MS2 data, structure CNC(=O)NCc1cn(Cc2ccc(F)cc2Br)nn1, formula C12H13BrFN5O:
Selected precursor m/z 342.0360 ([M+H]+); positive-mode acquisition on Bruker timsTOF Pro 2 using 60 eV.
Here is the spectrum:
100.0186 6
107.0290 18 C7H4F+
108.0374 42 C7H5F+
133.0451 33
134.0400 3
134.0499 19
135.0483 2
146.0421 2
160.0554 26
161.0633 24
172.9376 3
186.9555 100 C7H5BrF+
Ion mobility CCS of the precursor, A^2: 167.4
